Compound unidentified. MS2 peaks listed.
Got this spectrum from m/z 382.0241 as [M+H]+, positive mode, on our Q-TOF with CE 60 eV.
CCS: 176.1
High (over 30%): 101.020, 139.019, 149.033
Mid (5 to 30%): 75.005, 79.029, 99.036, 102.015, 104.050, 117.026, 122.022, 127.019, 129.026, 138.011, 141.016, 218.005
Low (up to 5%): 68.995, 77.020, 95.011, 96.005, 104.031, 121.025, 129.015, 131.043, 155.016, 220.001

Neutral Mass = 381.0162
Precursor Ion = C13H12ClF3N3O3S+
Fragments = 149.033 C5H4F3N2+, 138.011 C7H5ClN+, 129.026 C5H3F2N2+, 117.026 C4H3F2N2+, 102.015 C4H2F2N+, 99.036 C4H4FN2+, 79.029 C4H3N2+
Formula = C13H11ClF3N3O3S
Rdbe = 8
Groups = amide; sulfone; benzene ring; pyrazole; trifluoromethyl; aryl chloride
Smiles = CS(=O)(=O)c1ccc(Cl)c(NC(=O)Cn2ccc(C(F)(F)F)n2)c1
